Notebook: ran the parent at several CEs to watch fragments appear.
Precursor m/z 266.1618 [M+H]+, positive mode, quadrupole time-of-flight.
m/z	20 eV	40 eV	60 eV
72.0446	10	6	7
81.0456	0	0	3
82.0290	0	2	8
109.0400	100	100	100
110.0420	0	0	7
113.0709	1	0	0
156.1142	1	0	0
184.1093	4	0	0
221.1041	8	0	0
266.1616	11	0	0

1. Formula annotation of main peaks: 109.0400 C5H5N2O+; 72.0446 C3H6NO+
2. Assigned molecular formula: C12H19N5O2
3. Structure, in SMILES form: CN(C)C(=O)N1CCN(C(=O)c2cnn(C)c2)CC1
